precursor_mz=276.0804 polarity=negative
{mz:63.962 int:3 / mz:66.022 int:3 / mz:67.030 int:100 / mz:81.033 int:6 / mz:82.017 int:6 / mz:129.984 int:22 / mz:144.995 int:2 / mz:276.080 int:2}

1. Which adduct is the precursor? [M-H]-
2. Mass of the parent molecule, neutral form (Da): 277.0885
3. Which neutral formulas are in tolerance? C8H16ClN7S (+0.1 ppm), C11H17FNO4P (-0.9 ppm), C15H16ClNO2 (+2.6 ppm), C13H15N3O2S (-3.0 ppm); 14 CHNOPSFCl formulas within 5 ppm
4. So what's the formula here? C13H15N3O2S
5. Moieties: sulfonamide, benzene ring, pyrazole
6. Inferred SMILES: O=S(=O)(NC1CCCc2ccccc21)c1cn[nH]c1
7. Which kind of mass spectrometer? Orbitrap ID-X
8. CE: 45% (normalized)
